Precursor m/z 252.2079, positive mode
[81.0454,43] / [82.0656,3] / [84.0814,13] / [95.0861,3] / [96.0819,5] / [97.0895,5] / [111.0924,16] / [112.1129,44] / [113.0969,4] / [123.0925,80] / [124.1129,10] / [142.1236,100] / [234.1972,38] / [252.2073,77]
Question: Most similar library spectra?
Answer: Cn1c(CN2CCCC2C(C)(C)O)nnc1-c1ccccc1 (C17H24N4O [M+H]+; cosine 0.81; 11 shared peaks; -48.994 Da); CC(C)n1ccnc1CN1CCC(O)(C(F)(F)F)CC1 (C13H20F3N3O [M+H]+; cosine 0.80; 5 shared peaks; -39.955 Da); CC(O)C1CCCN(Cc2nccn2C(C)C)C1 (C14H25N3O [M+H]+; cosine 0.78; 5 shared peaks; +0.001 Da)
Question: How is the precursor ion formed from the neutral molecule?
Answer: [M+H]+
Question: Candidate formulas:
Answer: C11H26FN3O2 (-1.1 ppm), C14H25N3O (+3.4 ppm), C7H22FN9 (+9.6 ppm)
Question: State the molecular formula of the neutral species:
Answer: C14H25N3O
Question: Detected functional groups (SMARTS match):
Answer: alcohol, tertiary amine, pyrrolidine, imidazole
Question: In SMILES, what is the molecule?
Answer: CC(C)n1ccnc1CN1CCCC1C(C)(C)O
Question: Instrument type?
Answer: Bruker timsTOF Pro 2
Question: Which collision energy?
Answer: 20/40/60 eV combined
